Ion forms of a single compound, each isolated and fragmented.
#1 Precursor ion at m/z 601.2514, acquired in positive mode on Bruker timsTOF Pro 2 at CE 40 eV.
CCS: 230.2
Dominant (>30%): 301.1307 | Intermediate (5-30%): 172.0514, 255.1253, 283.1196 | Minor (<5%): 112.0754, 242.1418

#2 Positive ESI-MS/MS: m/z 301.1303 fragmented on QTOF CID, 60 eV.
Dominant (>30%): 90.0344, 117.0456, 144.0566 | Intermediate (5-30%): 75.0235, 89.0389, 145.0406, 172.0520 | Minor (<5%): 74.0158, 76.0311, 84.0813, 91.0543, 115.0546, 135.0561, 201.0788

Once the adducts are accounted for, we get 300.1221 from 601.2514 as [2M+H]+; 300.1230 from 301.1303 as [M+H]+.
Deduce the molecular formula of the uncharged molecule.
C15H16N4O3
Key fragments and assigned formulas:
from the [2M+H]+ precursor, 301.1307 C15H17N4O3+, 283.1196 C15H15N4O2+, 255.1253 C14H15N4O+, 172.0514 C9H6N3O+
Please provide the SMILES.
c1c(C(=O)N2CCCC(C(=O)O)C2)cccc1-n1cncn1
Compound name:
1-[3-(1H-1,2,4-triazol-1-yl)benzoyl]piperidine-3-carboxylic acid
